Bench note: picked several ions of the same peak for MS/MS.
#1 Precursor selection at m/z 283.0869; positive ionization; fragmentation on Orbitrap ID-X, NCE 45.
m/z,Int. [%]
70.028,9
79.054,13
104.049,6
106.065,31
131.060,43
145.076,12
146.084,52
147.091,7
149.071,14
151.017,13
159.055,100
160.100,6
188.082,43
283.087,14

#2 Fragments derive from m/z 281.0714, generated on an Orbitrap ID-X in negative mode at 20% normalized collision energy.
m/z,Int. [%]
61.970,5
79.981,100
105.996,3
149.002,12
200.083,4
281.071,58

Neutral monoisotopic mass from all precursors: 282.0796 from 283.0869 as [M+H]+, 282.0787 from 281.0714 as [M-H]-.
Formula: C11H14N4O3S
Fragments: from the [M-H]- precursor, 200.083 C11H10N3O-; 149.002 C3H5N2O3S-; 105.996 C2H4NO2S-; 79.981 H2NO2S-; 61.970 NOS-
Smiles: c1(C)c(C(=O)NCCS(N)(=O)=O)ccc2cncn12
